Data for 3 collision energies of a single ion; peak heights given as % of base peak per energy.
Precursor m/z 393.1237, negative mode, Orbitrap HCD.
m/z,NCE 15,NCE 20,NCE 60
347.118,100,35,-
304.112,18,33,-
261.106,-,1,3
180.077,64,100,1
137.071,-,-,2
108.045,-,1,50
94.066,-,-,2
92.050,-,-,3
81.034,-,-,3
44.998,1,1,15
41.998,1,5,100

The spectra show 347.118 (C16H19N4O3S-) as the strongest signal at low energy, with 41.998 (CNO-) taking its place at high energy.
{"adduct": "[M+HCOO]-", "formula": "C16H20N4O3S", "smiles": "CC(Cc1ccsc1)NC(=O)NCc1cn(C2CC2)c(=O)[nH]c1=O"}
